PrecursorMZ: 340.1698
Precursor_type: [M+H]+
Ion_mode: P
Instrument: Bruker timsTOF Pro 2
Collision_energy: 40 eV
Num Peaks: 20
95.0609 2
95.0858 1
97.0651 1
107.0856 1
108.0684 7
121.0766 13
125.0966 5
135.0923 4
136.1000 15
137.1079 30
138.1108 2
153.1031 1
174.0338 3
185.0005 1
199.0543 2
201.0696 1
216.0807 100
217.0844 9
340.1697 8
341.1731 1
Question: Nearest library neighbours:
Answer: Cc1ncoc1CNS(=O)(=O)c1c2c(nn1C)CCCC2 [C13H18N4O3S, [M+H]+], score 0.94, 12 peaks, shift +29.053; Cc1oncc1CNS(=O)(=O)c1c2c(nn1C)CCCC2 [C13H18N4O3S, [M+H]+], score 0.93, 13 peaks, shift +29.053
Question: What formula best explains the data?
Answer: C16H25N3O3S
Question: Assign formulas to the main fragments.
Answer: 137.1079 C8H13N2+, 136.1000 C8H12N2+, 135.0923 C8H11N2+, 125.0966 C8H13O+, 121.0766 C7H9N2+, 108.0684 C6H8N2+
Question: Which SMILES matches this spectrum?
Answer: Cn1nc2c(c1S(=O)(=O)NC1C3CCOC3C1(C)C)CCCC2
